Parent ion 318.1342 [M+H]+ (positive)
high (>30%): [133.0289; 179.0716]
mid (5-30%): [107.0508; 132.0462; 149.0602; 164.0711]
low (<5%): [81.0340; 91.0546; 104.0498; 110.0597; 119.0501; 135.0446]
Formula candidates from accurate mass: C17H19NO5 (+1.9 ppm), C12H20ClN5O3 (+4.6 ppm), C7H18ClF2N9O (-6.8 ppm); 43 CHNOPSFCl formulas within 10 ppm. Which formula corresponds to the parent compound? C17H19NO5. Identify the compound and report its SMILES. COC(=O)c1cc(CNC(=O)CCc2ccco2)ccc1OC. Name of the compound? methyl 5-{[3-(furan-2-yl)propanamido]methyl}-2-methoxybenzoate. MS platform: Bruker timsTOF Pro 2. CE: 40 eV. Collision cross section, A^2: 179.2.
